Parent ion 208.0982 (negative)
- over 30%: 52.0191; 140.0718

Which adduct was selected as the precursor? [M-H]-. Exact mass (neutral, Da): 209.1052. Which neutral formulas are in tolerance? C11H15NO3 (+1.4 ppm), C9H17F2NS (+2.4 ppm), C8H16FNO4 (-4.1 ppm). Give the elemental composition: C11H15NO3. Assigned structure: O=C(O)C1C2CCC(C2)N1C(=O)C1CC1. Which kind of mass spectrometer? Orbitrap ID-X. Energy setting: NCE 60%.
